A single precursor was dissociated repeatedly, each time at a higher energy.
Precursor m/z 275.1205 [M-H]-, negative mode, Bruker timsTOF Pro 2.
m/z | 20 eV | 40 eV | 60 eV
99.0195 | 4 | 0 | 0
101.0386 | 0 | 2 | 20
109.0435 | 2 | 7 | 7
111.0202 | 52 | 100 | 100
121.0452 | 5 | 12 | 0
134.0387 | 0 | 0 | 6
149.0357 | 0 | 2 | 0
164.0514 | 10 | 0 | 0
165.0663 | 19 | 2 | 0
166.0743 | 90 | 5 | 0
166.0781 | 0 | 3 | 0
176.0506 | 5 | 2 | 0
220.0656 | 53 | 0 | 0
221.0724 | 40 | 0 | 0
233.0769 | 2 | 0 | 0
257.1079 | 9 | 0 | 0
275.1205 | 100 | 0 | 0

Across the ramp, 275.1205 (C15H16FN2O2-) is the base peak at the low end and 111.0202 (C4H3N2O2-) at the high end.
fragments	220.0656 C11H9FN2O2-; 166.0743 C8H10N2O2-; 165.0663 C8H9N2O2-; 121.0452 C8H6F-; 111.0202 C4H3N2O2-; 101.0386 C8H5-
formula	C15H17FN2O2
smiles	c1ccc(CC2NC(=O)C(CCC=C)NC2=O)cc1F
